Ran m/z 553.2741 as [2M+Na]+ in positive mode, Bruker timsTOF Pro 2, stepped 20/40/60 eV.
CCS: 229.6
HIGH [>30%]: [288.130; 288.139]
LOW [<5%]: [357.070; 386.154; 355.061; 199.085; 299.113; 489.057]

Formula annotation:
C13H19N3O3
Proposed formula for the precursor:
C26H38N6NaO6+
Which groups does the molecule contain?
carboxylic acid; amide; pyrrolidine; pyrazole
What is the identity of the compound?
1-(5-methyl-1H-pyrazole-3-carbonyl)-3-(propan-2-yl)pyrrolidine-3-carboxylic acid
Structure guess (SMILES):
Cc1cc(C(=O)N2CCC(C(=O)O)(C(C)C)C2)n[nH]1
